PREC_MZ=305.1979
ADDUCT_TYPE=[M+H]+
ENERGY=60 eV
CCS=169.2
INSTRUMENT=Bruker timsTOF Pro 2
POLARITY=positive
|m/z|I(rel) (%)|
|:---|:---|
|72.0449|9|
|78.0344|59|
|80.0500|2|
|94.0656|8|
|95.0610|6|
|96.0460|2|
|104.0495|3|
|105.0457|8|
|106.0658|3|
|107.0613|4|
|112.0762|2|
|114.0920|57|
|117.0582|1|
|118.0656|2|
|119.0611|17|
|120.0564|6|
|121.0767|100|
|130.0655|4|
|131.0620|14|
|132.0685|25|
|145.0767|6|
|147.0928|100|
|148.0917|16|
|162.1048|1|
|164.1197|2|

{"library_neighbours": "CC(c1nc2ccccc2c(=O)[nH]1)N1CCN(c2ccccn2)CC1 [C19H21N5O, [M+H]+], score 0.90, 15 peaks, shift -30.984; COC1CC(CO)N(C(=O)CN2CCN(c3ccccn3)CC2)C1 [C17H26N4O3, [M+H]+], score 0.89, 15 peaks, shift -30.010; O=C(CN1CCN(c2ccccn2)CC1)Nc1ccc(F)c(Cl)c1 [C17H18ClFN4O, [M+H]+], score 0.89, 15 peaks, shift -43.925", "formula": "C16H24N4O2", "fragments": "147.0928 C9H11N2+; 121.0767 C7H9N2+; 78.0344 C5H4N+", "rdbe": "7", "groups": "amide, pyridine, piperazine", "smiles": "CCNC(=O)CCCC(=O)N1CCN(c2ccccn2)CC1", "name": "N-ethyl-5-oxo-5-[4-(pyridin-2-yl)piperazin-1-yl]pentanamide"}
